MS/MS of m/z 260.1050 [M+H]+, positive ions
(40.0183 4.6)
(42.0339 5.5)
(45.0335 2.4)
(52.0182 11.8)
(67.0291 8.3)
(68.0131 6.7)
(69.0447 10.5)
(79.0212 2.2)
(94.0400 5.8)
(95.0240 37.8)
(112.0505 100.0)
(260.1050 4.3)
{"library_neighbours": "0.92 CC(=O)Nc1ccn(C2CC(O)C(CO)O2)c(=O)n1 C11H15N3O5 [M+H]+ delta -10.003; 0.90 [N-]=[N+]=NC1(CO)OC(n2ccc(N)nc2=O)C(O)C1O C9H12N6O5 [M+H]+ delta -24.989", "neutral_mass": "259.0968", "formula": "C10H14FN3O4", "fragments": "112.0505 C4H6N3O+; 95.0240 C4H3N2O+; 94.0400 C4H4N3+; 69.0447 C3H5N2+; 67.0291 C3H3N2+", "smiles": "O=c1nc(N)ccn1C1OC(CO)C(O)C1(C)F", "instrument": "Orbitrap ID-X, MSn scans merged into one pseudo-MS2", "collision_energy": "merged NCE 15/20/40/60"}
